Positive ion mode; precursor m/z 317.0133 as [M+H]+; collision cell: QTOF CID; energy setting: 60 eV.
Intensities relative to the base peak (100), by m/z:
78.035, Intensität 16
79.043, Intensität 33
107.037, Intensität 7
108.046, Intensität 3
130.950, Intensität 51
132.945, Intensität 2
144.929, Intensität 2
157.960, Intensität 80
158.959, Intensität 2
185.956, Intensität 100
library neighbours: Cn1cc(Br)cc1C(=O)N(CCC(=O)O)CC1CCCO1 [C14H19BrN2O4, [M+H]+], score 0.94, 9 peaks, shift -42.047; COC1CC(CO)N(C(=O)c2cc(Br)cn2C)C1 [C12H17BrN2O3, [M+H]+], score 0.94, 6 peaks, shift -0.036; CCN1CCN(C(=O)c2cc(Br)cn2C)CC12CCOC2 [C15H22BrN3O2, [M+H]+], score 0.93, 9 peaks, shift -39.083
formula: C11H13BrN2O4
fragments: 185.956 C6H5BrNO+; 157.960 C5H5BrN+; 79.043 C5H5N+
smiles: Cn1cc(Br)cc1C(=O)N1CCOC(C(=O)O)C1
name: 4-(4-bromo-1-methyl-1H-pyrrole-2-carbonyl)morpholine-2-carboxylic acid
